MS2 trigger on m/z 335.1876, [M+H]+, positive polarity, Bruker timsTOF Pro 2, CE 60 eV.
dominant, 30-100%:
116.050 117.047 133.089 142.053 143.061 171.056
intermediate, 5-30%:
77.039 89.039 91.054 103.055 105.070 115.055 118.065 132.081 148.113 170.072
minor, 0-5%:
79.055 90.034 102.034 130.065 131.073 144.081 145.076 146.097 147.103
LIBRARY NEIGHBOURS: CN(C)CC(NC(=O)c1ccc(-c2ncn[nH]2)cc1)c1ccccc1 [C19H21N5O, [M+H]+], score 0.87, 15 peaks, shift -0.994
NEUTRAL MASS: 334.1794
CANDIDATE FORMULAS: C20H22N4O (+2.9 ppm), C11H25F3N4O4 (-7.4 ppm), C14H27ClN4O3 (+9.4 ppm); 31 CHNOPSFCl formulas within 10 ppm
FORMULA: C20H22N4O
PRECURSOR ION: C20H23N4O+
FRAGMENTS: 171.056 C10H7N2O+; 143.061 C9H7N2+; 142.053 C9H6N2+; 133.089 C9H11N+; 132.081 C9H10N+; 116.050 C8H6N+; 103.055 C8H7+; 91.054 C7H7+
DIAGNOSTIC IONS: 91.054 = benzyl/tropylium, 77.039 = phenyl
SMILES: CN(C)CC(NC(=O)c1ccc(-n2cccn2)cc1)c1ccccc1
